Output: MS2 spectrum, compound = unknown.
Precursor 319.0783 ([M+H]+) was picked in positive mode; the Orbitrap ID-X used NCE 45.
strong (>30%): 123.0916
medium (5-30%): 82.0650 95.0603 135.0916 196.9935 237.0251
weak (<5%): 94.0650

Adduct [M+H]+ -> M = 319.0783 - 1.0073 = 318.0710 Da
Note: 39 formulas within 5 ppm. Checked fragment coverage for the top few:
C12H18N2O4S2 +0.7 ppm, 100%
C12H10N6O5 -0.8 ppm, 100%
C15H15ClN4S +1.3 ppm, 100%
C11H14N2O9 +3.4 ppm, 100%
Both C15H15ClN4S and C12H10N6O5 account for the product ions equally. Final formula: C15H15ClN4S (+1.3 ppm, RDBE 10).
Interpreting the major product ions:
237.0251 C11H10ClN2S+, loss of C4H6N2
196.9935 C8H6ClN2S+, loss of C7H10N2
135.0916 C8H11N2+, loss of C7H5ClN2S
123.0916 C7H11N2+, loss of C8H5ClN2S
95.0603 C5H7N2+, loss of C10H9ClN2S
Which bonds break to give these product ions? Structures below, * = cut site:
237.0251 *CC1CN(c2nc3ccc(Cl)cc3s2)C1
135.0916 *CC(C*)Cn1ccnc1C
95.0603 *Cn1ccnc1C
Best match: Cc1nccn1CC1CN(c2nc3ccc(Cl)cc3s2)C1 [C15H15ClN4S]
